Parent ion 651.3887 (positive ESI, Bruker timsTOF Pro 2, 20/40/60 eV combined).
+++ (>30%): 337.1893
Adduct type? [2M+Na]+
So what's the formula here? C19H26N2O2
Which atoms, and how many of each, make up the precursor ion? C38H52N4NaO4+
